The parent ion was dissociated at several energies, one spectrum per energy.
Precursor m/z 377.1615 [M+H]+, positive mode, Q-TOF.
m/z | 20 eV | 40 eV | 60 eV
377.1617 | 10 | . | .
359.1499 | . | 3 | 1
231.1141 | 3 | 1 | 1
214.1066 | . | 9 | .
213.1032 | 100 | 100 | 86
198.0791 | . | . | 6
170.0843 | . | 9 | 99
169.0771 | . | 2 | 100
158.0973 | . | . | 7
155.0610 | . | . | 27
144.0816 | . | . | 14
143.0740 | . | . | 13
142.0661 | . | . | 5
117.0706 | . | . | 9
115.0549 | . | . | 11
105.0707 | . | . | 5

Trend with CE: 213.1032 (C13H13N2O+) dominant early, 169.0771 (C11H9N2+) dominant late.
From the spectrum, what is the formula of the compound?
C21H20N4O3
SMILES:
Cc1cc(C)cc(-n2nc(C(=O)Nc3ccc4c(c3)OCC(=O)N4)cc2C)c1
